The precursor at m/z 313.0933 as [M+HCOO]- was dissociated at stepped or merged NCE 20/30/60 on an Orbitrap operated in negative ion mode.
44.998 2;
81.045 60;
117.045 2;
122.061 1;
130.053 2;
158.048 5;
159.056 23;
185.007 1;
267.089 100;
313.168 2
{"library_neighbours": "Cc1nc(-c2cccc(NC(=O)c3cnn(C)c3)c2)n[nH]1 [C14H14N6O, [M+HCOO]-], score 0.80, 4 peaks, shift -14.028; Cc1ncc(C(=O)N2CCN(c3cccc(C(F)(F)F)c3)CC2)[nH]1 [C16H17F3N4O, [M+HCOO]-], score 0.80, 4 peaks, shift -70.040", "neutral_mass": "268.0960", "candidate_formulas": "C9H12F4N4O (+1.4 ppm), C14H12N4O2 (-3.5 ppm), C8H17ClN4O4 (+4.7 ppm); 11 CHNOPSFCl formulas within 5 ppm", "formula": "C14H12N4O2", "fragments": "267.089 C14H11N4O2-, 159.056 C9H7N2O-, 81.045 C4H5N2-", "smiles": "c1c(NC(=O)c2cn[nH]c2C)cccc1-c1cnco1"}
